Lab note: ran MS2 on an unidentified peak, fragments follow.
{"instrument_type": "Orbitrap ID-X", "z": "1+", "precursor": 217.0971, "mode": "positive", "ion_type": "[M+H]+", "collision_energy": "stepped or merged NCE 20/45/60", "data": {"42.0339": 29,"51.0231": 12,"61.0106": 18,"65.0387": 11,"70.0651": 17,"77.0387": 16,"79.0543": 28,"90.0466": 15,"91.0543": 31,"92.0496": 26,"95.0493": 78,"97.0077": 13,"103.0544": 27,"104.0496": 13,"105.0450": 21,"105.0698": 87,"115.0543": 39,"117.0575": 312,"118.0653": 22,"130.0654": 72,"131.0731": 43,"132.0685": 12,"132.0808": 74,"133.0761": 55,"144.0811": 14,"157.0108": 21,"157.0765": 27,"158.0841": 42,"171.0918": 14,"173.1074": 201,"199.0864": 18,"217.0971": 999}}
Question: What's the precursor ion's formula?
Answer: C12H13N2O2+
Question: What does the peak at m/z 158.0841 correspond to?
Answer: C10H10N2+
Question: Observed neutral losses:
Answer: CO2 (carbon dioxide) to 173.1074
Question: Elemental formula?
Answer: C12H12N2O2
Question: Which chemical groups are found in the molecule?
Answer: carboxylic acid; benzene ring; pyrazole
Question: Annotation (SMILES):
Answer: Cc1nn(-c2ccccc2)c(C)c1C(=O)O
